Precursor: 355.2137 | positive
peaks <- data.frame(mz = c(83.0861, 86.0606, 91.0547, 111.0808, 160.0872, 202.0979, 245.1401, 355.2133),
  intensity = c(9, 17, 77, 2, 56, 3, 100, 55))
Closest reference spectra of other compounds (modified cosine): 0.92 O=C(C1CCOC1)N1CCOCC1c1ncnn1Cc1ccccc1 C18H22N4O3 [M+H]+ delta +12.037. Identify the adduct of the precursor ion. [M+H]+. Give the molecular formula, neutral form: C20H26N4O2. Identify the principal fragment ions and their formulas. 245.1401 C13H17N4O+, 160.0872 C9H10N3+, 91.0547 C7H7+, 86.0606 C4H8NO+, 83.0861 C6H11+. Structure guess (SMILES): CC1(C)CC(C(=O)N2CCOCC2c2ncnn2Cc2ccccc2)C1. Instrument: Bruker timsTOF Pro 2. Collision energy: 20/40/60 eV combined. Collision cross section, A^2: 187.9.
